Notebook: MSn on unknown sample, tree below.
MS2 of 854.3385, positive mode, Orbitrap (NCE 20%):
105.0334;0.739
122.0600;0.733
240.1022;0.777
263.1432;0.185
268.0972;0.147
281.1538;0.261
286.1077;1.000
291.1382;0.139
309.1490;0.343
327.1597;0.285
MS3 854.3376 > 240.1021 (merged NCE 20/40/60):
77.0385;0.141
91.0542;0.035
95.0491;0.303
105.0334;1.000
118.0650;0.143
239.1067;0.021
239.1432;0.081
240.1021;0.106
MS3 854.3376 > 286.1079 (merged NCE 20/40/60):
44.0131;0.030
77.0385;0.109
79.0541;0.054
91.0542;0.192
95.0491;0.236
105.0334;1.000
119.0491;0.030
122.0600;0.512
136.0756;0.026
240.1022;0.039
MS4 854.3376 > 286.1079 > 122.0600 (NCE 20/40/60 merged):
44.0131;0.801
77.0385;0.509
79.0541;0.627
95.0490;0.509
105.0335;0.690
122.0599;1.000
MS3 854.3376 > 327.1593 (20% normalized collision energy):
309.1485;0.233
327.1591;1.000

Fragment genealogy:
C47H52NO14+ -(C32H38O12)-> C15H14NO2+
C47H52NO14+ -(C31H36O10)-> C16H16NO4+ -(C9H8O3)-> C7H8NO+
adduct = [M+H]+
formula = C47H51NO14
smiles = CC(=O)OC1C(=O)C2(C)C(O)CC3OCC3(OC(C)=O)C2C(OC(=O)c2ccccc2)C2(O)CC(OC(=O)C(O)C(NC(=O)c3ccccc3)c3ccccc3)C(C)=C1C2(C)C
